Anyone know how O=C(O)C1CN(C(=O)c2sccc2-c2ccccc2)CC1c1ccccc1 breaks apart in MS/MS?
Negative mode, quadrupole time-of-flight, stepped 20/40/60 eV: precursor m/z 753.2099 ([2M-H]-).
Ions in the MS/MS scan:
159.0277, 34
332.1104, 4
376.1023, 100
Collision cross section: 265.6
